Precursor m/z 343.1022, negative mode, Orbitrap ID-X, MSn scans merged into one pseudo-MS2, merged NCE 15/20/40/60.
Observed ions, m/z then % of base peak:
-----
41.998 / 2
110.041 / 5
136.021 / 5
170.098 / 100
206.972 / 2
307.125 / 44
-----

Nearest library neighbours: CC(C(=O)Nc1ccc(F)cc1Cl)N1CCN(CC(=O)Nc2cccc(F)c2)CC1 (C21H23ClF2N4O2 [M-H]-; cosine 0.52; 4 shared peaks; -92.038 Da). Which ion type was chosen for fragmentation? [M+Cl]-. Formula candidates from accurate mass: C19H17FN2O (+1.0 ppm), C9H15F3N8O (+2.3 ppm), C11H24N4O2S2 (-4.1 ppm); 18 CHNOPSFCl formulas within 5 ppm. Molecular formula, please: C19H17FN2O. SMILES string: CCc1nc2ccccc2c(C(=O)Nc2ccc(F)cc2)c1C.
